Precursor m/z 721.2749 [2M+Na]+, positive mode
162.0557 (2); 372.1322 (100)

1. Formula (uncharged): C20H19N3O3
2. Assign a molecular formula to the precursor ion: C40H38N6NaO6+
3. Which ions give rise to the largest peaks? 372.1322 C20H19N3NaO3+
4. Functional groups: amide, methoxy, benzene ring, pyridine
5. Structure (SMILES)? n1cccc(-c2cc(C(=O)N3CCCCc4c(OC)cccc43)no2)c1
6. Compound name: 6-methoxy-1-[5-(pyridin-3-yl)-1,2-oxazole-3-carbonyl]-2,3,4,5-tetrahydro-1H-1-benzazepine
7. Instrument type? Bruker timsTOF Pro 2
8. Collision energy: 20/40/60 eV combined
9. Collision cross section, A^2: 273.9
